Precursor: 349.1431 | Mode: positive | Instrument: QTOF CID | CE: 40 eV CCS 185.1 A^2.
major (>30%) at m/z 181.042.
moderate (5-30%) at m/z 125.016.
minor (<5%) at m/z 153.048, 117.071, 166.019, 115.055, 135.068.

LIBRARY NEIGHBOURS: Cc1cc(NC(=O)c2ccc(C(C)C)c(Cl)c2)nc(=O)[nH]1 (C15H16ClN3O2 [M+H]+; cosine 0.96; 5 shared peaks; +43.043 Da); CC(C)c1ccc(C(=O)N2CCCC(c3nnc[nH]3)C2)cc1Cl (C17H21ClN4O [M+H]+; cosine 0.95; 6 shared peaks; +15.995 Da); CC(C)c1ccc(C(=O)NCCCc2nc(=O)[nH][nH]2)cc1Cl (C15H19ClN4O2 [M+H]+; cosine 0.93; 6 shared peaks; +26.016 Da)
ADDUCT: [M+H]+
FORMULA: C17H21ClN4O2
SMILES: COC1CC(c2ncn[nH]2)N(C(=O)c2ccc(C(C)C)c(Cl)c2)C1
